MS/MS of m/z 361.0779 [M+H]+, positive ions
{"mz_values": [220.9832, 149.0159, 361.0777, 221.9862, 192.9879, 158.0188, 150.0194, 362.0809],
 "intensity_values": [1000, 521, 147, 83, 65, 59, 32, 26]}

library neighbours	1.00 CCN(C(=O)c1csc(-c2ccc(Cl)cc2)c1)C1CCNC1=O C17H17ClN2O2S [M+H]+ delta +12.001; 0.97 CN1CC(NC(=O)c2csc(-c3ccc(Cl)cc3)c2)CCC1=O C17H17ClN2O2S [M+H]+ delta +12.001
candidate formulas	C21H10F2N2O2 (-1.1 ppm), C18H17ClN2O2S (+1.9 ppm), C14H17ClN2O7 (-5.0 ppm), C15H18ClF5S (-8.8 ppm); 138 CHNOPSFCl formulas within 10 ppm
formula	C18H17ClN2O2S
smiles	c1cc(Cl)ccc1-c1cc(C(=O)N2CCC3CC(=O)NC3C2)cs1
instrument	Bruker timsTOF Pro 2
collision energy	20/40/60 eV combined
ccs	188.1
